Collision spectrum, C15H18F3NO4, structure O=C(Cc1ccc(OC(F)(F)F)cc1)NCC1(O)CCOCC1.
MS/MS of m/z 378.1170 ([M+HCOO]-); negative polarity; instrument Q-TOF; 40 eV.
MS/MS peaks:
mz,intensity,formula
84.9914,999,CF3O-
156.0662,102,C7H10NO3-
175.0375,423,C8H6F3O-
332.1101,23,C15H17F3NO4-
CCS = 183.4
